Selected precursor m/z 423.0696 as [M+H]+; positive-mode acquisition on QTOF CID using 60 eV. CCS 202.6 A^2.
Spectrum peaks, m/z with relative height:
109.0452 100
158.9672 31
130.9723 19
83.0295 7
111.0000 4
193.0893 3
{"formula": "C18H16ClFN4O3S", "smiles": "O=C(CCS(=O)(=O)c1ccc(Cl)cc1)Nc1ncn(Cc2cccc(F)c2)n1"}
